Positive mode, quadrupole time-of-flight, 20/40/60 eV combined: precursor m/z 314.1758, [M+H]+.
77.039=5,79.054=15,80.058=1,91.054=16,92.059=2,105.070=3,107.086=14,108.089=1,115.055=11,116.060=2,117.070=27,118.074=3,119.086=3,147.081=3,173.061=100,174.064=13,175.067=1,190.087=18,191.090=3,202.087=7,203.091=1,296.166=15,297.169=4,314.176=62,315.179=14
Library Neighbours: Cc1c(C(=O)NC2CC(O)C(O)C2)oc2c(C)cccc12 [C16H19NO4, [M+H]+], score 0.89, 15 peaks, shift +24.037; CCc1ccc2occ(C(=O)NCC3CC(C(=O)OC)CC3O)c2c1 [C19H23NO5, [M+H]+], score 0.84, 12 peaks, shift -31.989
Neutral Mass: 313.1678
Formula: C19H23NO3
Fragments: 296.166 C19H22NO2+; 190.087 C11H12NO2+; 173.061 C11H9O2+; 117.070 C9H9+; 115.055 C9H7+; 107.086 C8H11+; 91.054 C7H7+; 79.054 C6H7+
Smiles: c1(C)cc2cc(C(=O)NCC34CCCC(C3)OC4)oc2cc1C
